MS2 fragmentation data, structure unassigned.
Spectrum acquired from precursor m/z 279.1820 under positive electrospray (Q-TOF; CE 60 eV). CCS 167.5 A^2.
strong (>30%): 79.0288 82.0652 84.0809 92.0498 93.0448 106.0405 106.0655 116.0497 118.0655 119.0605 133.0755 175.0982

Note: [M+H]+ assumed; M = 279.1820 - 1.0073 = 278.1747 Da.
Candidates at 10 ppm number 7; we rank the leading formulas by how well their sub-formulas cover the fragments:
C14H22N4O2 +1.6 ppm, 100%
C11H23FN4O3 -2.5 ppm, 18%
C12H27N2O3P -4.3 ppm, 18%
C9H23ClN8 +4.7 ppm, 18%
Taking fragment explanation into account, C14H22N4O2 ranks highest (+1.6 ppm; RDBE 6).
Formulas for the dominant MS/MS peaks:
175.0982 C9H11N4+, loss of C5H12O2
119.0605 C7H7N2+, loss of C7H16N2O2
106.0405 C5H4N3+, loss of C9H19NO2
93.0448 C5H5N2+, loss of C9H18N2O2
92.0498 C6H6N+, loss of C8H17N3O2
84.0809 C5H10N+, loss of C9H13N3O2
82.0652 C5H8N+, loss of C9H15N3O2
79.0288 C4H3N2+, loss of C10H20N2O2
Likely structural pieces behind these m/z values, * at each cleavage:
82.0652 *N1CCC(*)(C)C1
79.0288 *c1ccnc(*)n1
In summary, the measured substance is CCOC(=O)c1nccc(N2CCC(C)(N(C)C)C2)n1, of composition C14H22N4O2.
